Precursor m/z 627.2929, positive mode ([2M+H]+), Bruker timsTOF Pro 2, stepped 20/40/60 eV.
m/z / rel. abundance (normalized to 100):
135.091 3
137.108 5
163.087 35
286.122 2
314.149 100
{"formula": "C17H19N3O3", "fragments": "314.149 C17H20N3O3+; 163.087 C9H11N2O+; 137.108 C8H13N2+", "smiles": "CCn1cc(C(=O)Nc2ccc(CC(=O)O)cc2)c(C2CC2)n1", "name": "2-[4-(3-cyclopropyl-1-ethyl-1H-pyrazole-4-amido)phenyl]acetic acid"}
